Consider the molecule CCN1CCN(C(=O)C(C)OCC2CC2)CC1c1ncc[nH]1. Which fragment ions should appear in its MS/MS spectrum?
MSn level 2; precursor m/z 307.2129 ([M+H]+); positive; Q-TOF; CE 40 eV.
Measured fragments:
111.0921 100 C6H11N2+
112.0997 61 C6H12N2+
113.1072 37 C6H13N2+
125.1079 14 C7H13N2+
139.1232 14 C8H15N2+
167.1185 18 C9H15N2O+
184.1215 50 C9H16N2O2+
185.1291 60 C9H17N2O2+
CCS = 170.3
